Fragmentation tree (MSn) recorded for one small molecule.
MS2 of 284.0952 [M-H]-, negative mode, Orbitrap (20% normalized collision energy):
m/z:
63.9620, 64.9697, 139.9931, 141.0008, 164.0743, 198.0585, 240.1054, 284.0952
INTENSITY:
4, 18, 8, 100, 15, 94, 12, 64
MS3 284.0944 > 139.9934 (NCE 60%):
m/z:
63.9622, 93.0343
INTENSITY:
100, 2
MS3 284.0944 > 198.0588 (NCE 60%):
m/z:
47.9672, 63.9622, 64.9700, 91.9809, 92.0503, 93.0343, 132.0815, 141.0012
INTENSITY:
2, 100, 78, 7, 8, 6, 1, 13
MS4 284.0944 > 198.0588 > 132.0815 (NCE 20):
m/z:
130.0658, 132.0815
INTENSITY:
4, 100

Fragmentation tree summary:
C13H18NO4S- -(C7H14NO2)-> C6H4O2S-
C13H18NO4S- -(C4H6O2)-> C9H12NO2S-
1. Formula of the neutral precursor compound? C13H19NO4S
2. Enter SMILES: CCCN(CCC)S(=O)(=O)c1ccc(C(=O)O)cc1
3. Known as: probenecid
